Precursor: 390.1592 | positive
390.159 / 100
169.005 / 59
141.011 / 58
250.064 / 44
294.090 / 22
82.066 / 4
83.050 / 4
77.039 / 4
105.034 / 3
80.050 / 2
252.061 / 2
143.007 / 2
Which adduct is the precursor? [M+H]+. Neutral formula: C20H24ClN3O3. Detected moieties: carboxylic acid, tertiary amine, benzene ring, piperidine, aryl chloride. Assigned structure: O=C(O)c1ccc(CN2CCC(Cc3nc(C4CCC4)no3)CC2)cc1Cl. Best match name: 2-chloro-4-({4-[(3-cyclobutyl-1,2,4-oxadiazol-5-yl)methyl]piperidin-1-yl}methyl)benzoic acid. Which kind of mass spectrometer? Bruker timsTOF Pro 2. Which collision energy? stepped 20/40/60 eV. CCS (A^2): 196.0.
